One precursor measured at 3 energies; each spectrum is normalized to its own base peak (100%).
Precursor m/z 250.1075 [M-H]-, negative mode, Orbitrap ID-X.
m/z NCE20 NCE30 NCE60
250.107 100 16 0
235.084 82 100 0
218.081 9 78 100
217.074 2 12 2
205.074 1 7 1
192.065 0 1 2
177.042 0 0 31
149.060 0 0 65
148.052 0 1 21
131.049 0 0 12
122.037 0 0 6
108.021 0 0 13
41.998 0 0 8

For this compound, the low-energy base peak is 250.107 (C13H16NO4-) and the high-energy base peak is 218.081 (C12H12NO3-).
Q: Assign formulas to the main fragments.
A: 235.084 C12H13NO4-, 218.081 C12H12NO3-, 217.074 C12H11NO3-, 177.042 C9H7NO3-, 149.060 C9H9O2-, 148.052 C9H8O2-, 131.049 C9H7O-
Q: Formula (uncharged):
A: C13H17NO4
Q: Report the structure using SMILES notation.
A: C=CCc1cc(OC)c(O)c(C(=O)NCCO)c1
Q: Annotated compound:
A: Alibendol
